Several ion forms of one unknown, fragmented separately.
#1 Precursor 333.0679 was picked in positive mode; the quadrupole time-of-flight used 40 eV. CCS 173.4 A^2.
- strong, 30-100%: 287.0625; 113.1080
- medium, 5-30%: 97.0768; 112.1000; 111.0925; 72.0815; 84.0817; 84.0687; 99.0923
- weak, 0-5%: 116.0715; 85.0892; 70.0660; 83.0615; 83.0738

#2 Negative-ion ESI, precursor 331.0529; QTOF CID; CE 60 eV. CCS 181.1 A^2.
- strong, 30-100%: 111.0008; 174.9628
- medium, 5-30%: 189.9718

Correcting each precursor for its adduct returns 332.0606 from 333.0679 as [M+H]+; 332.0602 from 331.0529 as [M-H]-.
Give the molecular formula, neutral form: C13H17ClN2O4S
Which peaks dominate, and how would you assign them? from the [M+H]+ precursor, 287.0625 C12H16ClN2O2S+, 113.1080 C6H13N2+, 112.1000 C6H12N2+, 111.0925 C6H11N2+, 97.0768 C5H9N2+
What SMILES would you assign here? CC(C(=O)O)N1CCN(S(=O)(=O)c2ccc(Cl)cc2)CC1
